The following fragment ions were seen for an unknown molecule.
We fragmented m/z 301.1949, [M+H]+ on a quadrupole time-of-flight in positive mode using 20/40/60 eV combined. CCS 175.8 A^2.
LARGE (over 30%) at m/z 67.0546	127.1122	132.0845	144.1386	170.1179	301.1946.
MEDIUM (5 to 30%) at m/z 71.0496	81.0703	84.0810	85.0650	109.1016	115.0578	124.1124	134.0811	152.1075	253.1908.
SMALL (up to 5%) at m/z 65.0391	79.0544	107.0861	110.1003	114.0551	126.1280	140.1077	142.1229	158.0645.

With [M+H]+ as the ion type, we get M = 301.1949 - 1.0073 = 300.1876.
Neutral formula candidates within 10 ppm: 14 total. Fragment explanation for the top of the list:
C15H28N2O2S +1.6 ppm, 95%
C20H25FO -4.4 ppm, 33%
C8H25FN8OS +6.7 ppm, 62%
C15H25FN2O3 +9.0 ppm, 70%
Under C15H28N2O2S, m/z 132.0845 reads as C6H14NS+; under C15H25FN2O3 it has no valid formula.
The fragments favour C15H28N2O2S (+1.6 ppm; RDBE 3).
Annotated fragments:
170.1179 C9H16NO2+, loss of C6H13NS
144.1386 C8H18NO+, loss of C7H11NOS
132.0845 C6H14NS+, loss of C9H15NO2
127.1122 C8H15O+, loss of C7H14N2OS
115.0578 C6H11S+, loss of C9H18N2O2
109.1016 C8H13+, loss of C7H16N2O2S
67.0546 C5H7+, loss of C10H22N2O2S
Rough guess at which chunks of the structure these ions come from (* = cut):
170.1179 *C(=O)NCCCC1CCCCO1
144.1386 *NCCCC1CCCCO1
132.0845 *NC1CCC(SC)C1
127.1122 *CCCC1CCCCO1
The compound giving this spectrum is 3-[3-(methylsulfanyl)cyclopentyl]-1-[3-(oxan-2-yl)propyl]urea, C15H28N2O2S, SMILES CSC1CCC(NC(=O)NCCCC2CCCCO2)C1.
